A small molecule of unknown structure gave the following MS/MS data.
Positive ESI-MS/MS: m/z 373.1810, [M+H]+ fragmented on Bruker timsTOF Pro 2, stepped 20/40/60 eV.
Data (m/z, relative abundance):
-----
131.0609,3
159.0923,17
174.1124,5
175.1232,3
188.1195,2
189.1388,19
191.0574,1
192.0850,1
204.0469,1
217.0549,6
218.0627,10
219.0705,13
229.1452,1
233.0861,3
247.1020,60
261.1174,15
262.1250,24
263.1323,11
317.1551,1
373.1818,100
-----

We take [M+H]+, so the intact neutral weighs 373.1810 - 1.0073 = 372.1737 Da.
Of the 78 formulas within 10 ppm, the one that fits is C18H24N6OS (+1.3 ppm, RDBE 10).
Going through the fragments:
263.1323 C13H19N4S+, loss of C5H6N2O
261.1174 C13H17N4S+, loss of C5H8N2O
247.1020 C12H15N4S+, loss of C6H10N2O
233.0861 C11H13N4S+, loss of C7H12N2O
Pieces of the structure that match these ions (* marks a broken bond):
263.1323 *Sc1nnc(-c2ccc(N(CC)CC)cc2)n1C
261.1174 *Sc1nnc(-c2ccc(N(CC)CC)cc2)n1C
Conclusion: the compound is n1nc(-c2ccc(N(CC)CC)cc2)n(C)c1SCc1noc(CC)n1, formula C18H24N6OS.
